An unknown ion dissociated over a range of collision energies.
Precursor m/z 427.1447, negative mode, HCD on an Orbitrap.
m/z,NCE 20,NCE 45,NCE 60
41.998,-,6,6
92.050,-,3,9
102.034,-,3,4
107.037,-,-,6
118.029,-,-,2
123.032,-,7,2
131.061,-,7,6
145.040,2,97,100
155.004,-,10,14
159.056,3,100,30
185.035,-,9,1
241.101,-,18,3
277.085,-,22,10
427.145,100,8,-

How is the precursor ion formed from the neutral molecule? [M-H]-
Which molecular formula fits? C21H24N4O4S
What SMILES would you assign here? CCCCN(C)S(=O)(=O)c1ccc(NC(=O)Cn2cnc3ccccc3c2=O)cc1
